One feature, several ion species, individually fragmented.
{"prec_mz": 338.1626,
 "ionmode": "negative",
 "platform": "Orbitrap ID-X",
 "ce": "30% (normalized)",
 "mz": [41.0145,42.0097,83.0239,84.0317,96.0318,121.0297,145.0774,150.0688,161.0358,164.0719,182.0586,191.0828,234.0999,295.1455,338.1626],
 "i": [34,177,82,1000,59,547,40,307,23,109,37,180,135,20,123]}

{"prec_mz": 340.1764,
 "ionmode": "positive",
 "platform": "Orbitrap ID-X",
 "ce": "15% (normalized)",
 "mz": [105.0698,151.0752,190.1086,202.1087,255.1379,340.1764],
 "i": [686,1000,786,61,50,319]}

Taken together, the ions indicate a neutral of 339.1699 from 338.1626 as [M-H]-; 339.1691 from 340.1764 as [M+H]+.
What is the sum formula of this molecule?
C18H21N5O2
What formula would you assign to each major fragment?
from the [M+H]+ precursor, 255.1379 C17H19O2+; 202.1087 C10H12N5+; 190.1086 C9H12N5+; 151.0752 C9H11O2+; 105.0698 C8H9+
SMILES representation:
CCOc1cccc(CNc2nn[nH]n2)c1OCc1ccc(C)cc1
